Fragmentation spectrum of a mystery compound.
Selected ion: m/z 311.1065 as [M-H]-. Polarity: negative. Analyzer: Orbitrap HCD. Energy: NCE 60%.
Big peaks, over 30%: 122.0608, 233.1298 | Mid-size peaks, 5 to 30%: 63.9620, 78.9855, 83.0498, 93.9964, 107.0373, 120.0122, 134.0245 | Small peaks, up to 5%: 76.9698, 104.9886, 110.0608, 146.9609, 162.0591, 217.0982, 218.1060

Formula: C14H20N2O4S
Groups: amide, methoxy, sulfonamide, benzene ring, piperidine
Smiles: COc1ccccc1NC(=O)C1CCCN(S(C)(=O)=O)C1
